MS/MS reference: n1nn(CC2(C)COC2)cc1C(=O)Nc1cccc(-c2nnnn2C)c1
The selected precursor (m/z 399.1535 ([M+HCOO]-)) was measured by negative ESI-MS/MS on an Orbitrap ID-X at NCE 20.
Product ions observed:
44.9977 : 3, 174.0779 : 88, 198.0779 : 51, 325.1413 : 100, 353.1476 : 64
